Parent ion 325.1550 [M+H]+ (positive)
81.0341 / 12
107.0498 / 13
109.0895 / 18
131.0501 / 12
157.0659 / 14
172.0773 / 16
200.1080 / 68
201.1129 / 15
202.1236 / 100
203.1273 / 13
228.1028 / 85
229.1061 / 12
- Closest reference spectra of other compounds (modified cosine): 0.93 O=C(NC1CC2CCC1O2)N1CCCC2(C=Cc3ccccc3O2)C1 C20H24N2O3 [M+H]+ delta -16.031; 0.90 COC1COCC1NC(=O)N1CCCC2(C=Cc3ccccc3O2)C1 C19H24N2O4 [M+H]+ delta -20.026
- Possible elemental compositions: C10H22FN6O3P (+0.7 ppm), C19H20N2O3 (+1.0 ppm), C14H23F3N2OS (-1.8 ppm), C10H25N6O2PS (-6.2 ppm), C9H21ClF4N6 (+7.7 ppm); 44 CHNOPSFCl formulas within 10 ppm
- Candidate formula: C19H20N2O3
- Annotated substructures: urea; benzene ring; piperidine; furan
- Please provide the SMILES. O=C(NCc1ccco1)N1CCCC2(C=Cc3ccccc3O2)C1
- MS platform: Bruker timsTOF Pro 2
- Energy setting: 40 eV
- Collision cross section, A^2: 169.8
